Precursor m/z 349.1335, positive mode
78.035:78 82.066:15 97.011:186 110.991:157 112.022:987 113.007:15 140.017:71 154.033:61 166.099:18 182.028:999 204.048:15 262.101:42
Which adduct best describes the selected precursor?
[M+H]+
Anyone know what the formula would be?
C16H20N4O3S
Translate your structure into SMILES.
CC(=O)NCc1ccc(C(=O)N2CCC(c3nc(C)no3)CC2)s1
Identify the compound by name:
N-({5-[4-(3-methyl-1,2,4-oxadiazol-5-yl)piperidine-1-carbonyl]thiophen-2-yl}methyl)acetamide
Instrument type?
Bruker timsTOF Pro 2
Energy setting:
40 eV
CCS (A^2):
186.5
